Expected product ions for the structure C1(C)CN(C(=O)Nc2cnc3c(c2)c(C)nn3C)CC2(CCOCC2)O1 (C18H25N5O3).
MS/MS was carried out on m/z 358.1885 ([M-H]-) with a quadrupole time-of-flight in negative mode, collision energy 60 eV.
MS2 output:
161.084 100
105.034 66
144.043 48
276.095 3
162.133 2
345.185 2
